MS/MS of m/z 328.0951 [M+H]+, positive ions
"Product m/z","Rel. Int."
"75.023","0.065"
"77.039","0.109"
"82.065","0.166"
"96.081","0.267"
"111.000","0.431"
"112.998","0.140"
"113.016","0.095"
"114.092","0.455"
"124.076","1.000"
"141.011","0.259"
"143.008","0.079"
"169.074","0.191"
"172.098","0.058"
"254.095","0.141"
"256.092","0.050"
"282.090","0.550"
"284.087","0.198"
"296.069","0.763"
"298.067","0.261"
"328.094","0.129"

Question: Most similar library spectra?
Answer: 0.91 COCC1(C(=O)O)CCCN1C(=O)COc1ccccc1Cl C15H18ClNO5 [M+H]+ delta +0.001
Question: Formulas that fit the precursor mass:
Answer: C8H18ClN7O3S (-0.6 ppm), C15H18ClNO5 (+1.4 ppm), C8H16Cl2FN9 (-3.5 ppm), C17H17N3S2 (+4.4 ppm); 68 CHNOPSFCl formulas within 10 ppm
Question: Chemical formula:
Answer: C15H18ClNO5
Question: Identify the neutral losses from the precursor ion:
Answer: CH4O (methanol) to 296.069, CH2O2 (formic acid (or H2O + CO)) to 282.090
Question: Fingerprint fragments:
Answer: 77.039 = phenyl
Question: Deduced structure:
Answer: COCC1(C(=O)O)CCCN1C(=O)COc1cccc(Cl)c1
Question: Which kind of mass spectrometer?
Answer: Bruker timsTOF Pro 2
Question: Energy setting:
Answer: stepped 20/40/60 eV
Question: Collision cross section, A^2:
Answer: 170.7
